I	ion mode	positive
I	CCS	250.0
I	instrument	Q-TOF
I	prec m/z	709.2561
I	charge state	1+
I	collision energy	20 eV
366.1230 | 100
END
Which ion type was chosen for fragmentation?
[2M+Na]+
MONOISOTOPIC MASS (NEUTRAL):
343.1332
Predicted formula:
C18H18FN3O3
Ion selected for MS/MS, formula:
C36H36F2N6NaO6+
Rings/DBs:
11
